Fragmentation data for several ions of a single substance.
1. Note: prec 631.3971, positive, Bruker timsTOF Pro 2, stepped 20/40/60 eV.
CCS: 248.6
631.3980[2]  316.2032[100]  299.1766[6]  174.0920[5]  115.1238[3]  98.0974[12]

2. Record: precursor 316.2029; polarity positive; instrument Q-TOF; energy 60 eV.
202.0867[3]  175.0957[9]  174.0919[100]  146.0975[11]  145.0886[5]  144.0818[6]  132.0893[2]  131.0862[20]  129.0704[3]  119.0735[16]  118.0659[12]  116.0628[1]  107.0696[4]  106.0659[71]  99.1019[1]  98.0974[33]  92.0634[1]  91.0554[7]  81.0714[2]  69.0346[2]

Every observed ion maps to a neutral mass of 315.1949 from 631.3971 as [2M+H]+; 315.1956 from 316.2029 as [M+H]+.
{"formula": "C18H25N3O2", "fragments": "from the [2M+H]+ precursor, 316.2032 C18H26N3O2+, 299.1766 C18H23N2O2+, 174.0920 C11H12NO+, 98.0974 C6H12N+", "smiles": "CC1CC(N)CCN1C(=O)Cc1ccc(N2CCCC2=O)cc1"}
